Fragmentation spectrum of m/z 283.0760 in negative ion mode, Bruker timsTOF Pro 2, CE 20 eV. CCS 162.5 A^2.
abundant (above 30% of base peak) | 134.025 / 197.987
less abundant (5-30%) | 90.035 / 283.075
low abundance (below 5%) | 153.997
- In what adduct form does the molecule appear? [M-H]-
- exact_mass_neutral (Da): 284.0831
- Formulas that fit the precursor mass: C12H16N2O4S (+0.7 ppm), C13H17FN2S2 (+5.5 ppm), C14H17ClO4 (+6.1 ppm); 44 CHNOPSFCl formulas within 10 ppm
- Chemical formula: C12H16N2O4S
- Which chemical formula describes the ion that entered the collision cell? C12H15N2O4S-
- 2D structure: O=C(O)c1cccc(NS(=O)(=O)N2CCCCC2)c1
